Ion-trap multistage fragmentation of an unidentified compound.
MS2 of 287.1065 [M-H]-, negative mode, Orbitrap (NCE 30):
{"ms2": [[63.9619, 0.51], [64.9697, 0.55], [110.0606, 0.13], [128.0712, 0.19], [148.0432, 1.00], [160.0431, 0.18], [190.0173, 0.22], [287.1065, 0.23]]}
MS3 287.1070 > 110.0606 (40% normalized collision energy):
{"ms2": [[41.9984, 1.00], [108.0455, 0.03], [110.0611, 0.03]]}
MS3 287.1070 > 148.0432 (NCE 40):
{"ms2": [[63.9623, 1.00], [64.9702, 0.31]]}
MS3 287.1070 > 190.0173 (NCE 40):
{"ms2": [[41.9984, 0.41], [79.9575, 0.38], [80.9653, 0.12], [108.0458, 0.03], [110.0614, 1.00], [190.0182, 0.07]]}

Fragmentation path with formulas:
C12H19N2O4S- -(C6H11NO3S)-> C6H8NO-
C12H19N2O4S- -(C7H9NO2)-> C5H10NO2S-
C12H19N2O4S- -(C6H11N)-> C6H8NO4S-
Formula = C12H20N2O4S
Smiles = O=C(O)C1CCN(S(=O)(=O)N(CC=C)CC=C)CC1
Name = 1-[bis(prop-2-en-1-yl)sulfamoyl]piperidine-4-carboxylic acid
